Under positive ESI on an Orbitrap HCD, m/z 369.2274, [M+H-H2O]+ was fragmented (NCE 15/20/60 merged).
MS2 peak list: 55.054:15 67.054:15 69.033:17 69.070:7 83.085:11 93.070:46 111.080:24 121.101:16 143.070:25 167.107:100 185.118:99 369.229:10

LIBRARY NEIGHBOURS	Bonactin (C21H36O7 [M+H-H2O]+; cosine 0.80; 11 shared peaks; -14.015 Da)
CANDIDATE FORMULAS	C20H34O7 (+0.6 ppm), C16H31ClN8O (-0.6 ppm), C19H32F2N4S (-2.3 ppm), C17H35FO8 (-2.4 ppm), C12H32FN8O3P (-3.1 ppm); 28 CHNOPSFCl formulas within 5 ppm
FORMULA	C20H34O7
PRECURSOR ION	C20H33O6+
GROUPS	carboxylic acid; ester; alcohol
SMILES	CC(O)CC1CCC(C(C)C(=O)OC(C)CC2CCC(C(C)C(=O)O)O2)O1
